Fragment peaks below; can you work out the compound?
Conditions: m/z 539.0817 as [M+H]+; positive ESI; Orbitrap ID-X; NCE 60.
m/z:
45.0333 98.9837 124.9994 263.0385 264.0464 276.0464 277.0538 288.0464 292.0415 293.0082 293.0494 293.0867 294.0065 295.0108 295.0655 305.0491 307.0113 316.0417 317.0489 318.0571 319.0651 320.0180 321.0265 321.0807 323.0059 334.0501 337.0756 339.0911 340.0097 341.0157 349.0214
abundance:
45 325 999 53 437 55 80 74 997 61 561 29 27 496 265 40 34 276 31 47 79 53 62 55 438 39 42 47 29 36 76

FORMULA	C21H23N4O7PS2
SMILES	CC(C)(C)S(=O)(=O)c1cc2c(Nc3ccc4scnc4c3)ncnc2cc1OCCOP(=O)(O)O
